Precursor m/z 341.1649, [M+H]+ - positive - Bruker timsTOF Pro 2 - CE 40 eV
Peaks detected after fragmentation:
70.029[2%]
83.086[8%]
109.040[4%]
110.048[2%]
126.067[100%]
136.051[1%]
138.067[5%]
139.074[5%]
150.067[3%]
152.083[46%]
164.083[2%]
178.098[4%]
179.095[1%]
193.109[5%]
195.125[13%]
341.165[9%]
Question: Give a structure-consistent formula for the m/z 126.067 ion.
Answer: C5H8N3O+
Question: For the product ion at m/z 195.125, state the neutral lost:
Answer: C6H10O2S
Question: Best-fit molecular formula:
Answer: C15H24N4O3S
Question: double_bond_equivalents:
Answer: 6
Question: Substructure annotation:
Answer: methoxy; aniline nitrogen; sulfonamide; piperazine; pyrimidine
Question: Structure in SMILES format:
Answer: COc1ccnc(N2CCN(S(=O)(=O)CC3CCCC3)CC2)n1
